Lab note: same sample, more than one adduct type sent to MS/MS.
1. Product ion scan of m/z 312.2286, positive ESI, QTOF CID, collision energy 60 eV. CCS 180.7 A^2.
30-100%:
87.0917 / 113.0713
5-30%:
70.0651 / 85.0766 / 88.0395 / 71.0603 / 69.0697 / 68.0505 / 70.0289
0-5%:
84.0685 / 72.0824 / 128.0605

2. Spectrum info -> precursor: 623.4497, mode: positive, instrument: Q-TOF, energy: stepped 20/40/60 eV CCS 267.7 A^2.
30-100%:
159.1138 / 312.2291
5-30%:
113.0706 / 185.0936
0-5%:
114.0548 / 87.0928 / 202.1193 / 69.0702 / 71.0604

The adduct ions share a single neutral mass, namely 311.2213 from 312.2286 as [M+H]+, 311.2212 from 623.4497 as [2M+H]+.
1. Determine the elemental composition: C16H29N3O3
2. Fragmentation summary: from the [M+H]+ precursor, 113.0713 C5H9N2O+; 88.0395 C3H6NO2+; 87.0917 C4H11N2+; 85.0766 C4H9N2+; 70.0651 C4H8N+
3. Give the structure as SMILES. CCOC(=O)N1CCN(C(=O)NC2CCC(C)CC2C)CC1
4. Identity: ethyl 4-[(2,4-dimethylcyclohexyl)carbamoyl]piperazine-1-carboxylate
